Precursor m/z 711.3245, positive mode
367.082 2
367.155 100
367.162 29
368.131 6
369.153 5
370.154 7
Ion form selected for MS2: [2M+Na]+. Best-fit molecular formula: C18H24N4OS. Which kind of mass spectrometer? Bruker timsTOF Pro 2. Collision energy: 20/40/60 eV combined. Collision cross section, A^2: 256.7.
